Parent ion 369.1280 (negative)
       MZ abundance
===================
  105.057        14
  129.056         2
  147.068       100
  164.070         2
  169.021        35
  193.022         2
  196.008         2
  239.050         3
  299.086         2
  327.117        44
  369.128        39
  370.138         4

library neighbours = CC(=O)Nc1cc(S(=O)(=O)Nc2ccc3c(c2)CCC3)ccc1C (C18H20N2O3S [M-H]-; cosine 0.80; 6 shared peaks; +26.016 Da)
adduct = [M-H]-
neutral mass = 370.1351
formula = C20H22N2O3S
precursor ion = C20H21N2O3S-
smiles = CC(=O)Nc1cc(S(=O)(=O)N2CC3CCC2c2ccccc23)ccc1C
instrument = Bruker timsTOF Pro 2
collision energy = 40 eV
ccs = 205.8
